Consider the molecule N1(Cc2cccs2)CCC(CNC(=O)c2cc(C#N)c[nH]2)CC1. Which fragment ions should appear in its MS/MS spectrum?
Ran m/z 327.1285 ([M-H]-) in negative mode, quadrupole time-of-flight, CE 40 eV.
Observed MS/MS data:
Ion m/z	I
90.023	0.18
91.031	1.00
118.017	0.35
134.035	0.03
146.036	0.03
147.044	0.53
158.035	0.02
160.051	0.04
173.060	0.14
174.067	0.22
186.068	0.37
188.083	0.08
201.078	0.05
229.110	0.57
243.127	0.05
327.130	0.61
CCS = 190.4
